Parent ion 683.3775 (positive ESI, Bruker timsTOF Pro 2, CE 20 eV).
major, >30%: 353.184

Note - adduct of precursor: [2M+Na]+
If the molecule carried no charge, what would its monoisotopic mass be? 330.1943
Formula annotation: C19H26N2O3
Precursor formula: C38H52N4NaO6+
Annotate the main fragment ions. 353.184 C19H26N2NaO3+
Rings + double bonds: 8
